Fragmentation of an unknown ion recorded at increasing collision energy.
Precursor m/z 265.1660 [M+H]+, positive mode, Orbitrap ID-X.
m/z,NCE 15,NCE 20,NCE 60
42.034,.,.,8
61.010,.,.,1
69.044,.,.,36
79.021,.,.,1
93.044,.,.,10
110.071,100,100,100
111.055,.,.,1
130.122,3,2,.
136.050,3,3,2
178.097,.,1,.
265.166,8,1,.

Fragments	110.071 C5H8N3+; 93.044 C5H5N2+; 69.044 C3H5N2+
Formula	C13H20N4O2
Smiles	C1(C(C)NC(=O)Nc2ccnc(C)n2)CCOCC1
